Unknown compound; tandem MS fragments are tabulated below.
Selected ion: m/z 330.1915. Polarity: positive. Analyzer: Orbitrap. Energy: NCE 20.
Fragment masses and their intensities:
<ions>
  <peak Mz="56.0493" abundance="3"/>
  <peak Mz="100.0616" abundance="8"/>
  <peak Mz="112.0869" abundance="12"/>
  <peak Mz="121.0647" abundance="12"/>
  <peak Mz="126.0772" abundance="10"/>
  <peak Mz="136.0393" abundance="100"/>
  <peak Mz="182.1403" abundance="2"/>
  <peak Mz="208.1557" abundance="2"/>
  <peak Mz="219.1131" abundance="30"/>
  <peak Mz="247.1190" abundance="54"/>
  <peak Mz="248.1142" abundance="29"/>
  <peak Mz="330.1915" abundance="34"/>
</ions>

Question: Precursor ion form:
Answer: [M+H]+
Question: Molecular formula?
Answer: C17H23N5O2
Question: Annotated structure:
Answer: CCCn1cnnc1C1CCCCN1C(=O)c1ccc(OC)nc1
